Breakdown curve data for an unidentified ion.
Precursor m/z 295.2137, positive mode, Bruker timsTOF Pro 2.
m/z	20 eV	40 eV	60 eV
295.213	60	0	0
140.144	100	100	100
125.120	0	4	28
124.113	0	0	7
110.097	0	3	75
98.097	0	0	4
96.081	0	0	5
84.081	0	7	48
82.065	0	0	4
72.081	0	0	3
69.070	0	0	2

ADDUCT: [M+H]+
FORMULA: C15H26N4O2
SMILES: O=C(NC(C)c1nc(C)no1)C(C(C)C)N1CCCCC1
